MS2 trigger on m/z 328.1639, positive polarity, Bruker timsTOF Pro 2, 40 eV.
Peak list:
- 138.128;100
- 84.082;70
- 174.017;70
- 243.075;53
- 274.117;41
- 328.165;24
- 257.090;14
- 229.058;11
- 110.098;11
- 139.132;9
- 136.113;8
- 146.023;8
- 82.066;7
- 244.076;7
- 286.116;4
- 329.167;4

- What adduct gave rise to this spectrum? [M+H]+
- Proposed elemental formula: C16H20F3N3O
- Can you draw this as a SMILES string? FC(F)(F)c1ccc(C(=O)NC2CCN(CC3CC3)CC2)cn1
